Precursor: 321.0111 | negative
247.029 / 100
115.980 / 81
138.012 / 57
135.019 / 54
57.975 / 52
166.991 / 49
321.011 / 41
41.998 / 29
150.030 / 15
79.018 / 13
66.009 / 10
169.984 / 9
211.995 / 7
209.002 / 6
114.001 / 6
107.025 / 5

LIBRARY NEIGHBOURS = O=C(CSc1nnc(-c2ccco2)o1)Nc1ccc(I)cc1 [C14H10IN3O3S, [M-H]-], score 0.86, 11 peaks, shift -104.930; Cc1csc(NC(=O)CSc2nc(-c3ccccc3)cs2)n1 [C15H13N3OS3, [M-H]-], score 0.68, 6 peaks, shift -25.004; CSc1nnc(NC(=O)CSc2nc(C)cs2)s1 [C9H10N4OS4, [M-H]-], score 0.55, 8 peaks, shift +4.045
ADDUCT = [M-H]-
FORMULA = C12H10N4O3S2
GROUPS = amide, thioether, furan, thiazole
SMILES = n1nc(-c2ccco2)oc1SCC(=O)Nc1nc(C)cs1
INSTRUMENT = Orbitrap ID-X
COLLISION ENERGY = merged NCE 20/30/60
